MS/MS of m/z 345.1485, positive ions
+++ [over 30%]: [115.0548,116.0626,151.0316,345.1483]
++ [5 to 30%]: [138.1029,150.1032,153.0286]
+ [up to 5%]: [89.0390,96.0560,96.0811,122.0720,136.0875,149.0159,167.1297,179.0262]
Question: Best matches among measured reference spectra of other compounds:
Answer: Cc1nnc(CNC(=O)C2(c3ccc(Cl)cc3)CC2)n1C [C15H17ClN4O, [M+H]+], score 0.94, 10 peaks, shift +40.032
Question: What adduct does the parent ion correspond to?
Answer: [M+H]+
Question: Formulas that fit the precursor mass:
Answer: C15H24N2O5S (+1.8 ppm), C18H21ClN4O (+2.4 ppm), C17H25ClO5 (+6.3 ppm); 69 CHNOPSFCl formulas within 10 ppm
Question: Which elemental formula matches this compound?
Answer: C18H21ClN4O
Question: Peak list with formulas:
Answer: 151.0316 C9H8Cl+, 150.1032 C8H12N3+, 138.1029 C7H12N3+, 116.0626 C9H8+, 115.0548 C9H7+, 96.0560 C4H6N3+
Question: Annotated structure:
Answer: C(=O)(NCc1nnc2n1CCCCC2)C1(c2cccc(Cl)c2)CC1
Question: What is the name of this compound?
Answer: 1-(3-chlorophenyl)-N-({5H,6H,7H,8H,9H-[1,2,4]triazolo[4,3-a]azepin-3-yl}methyl)cyclopropane-1-carboxamide
Question: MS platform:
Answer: Bruker timsTOF Pro 2
Question: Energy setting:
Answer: stepped 20/40/60 eV
Question: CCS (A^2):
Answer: 186.6
